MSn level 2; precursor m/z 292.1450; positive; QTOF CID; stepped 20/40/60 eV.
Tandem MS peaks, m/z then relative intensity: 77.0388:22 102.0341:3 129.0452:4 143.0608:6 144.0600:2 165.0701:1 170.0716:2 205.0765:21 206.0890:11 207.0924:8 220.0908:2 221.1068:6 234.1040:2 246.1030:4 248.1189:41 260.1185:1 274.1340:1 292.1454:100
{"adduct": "[M+H]+", "neutral_mass": "291.1372", "precursor_ion": "C18H18N3O+", "fragments": "248.1189 C16H14N3+, 205.0765 C14H9N2+, 77.0388 C6H5+", "diagnostic_ions": "77.0388 = phenyl", "formula": "C18H17N3O", "rdbe": "12", "groups": "benzene ring, morpholine, pyrimidine", "smiles": "c1ccc(-c2nc(N3CCOCC3)nc3ccccc23)cc1"}
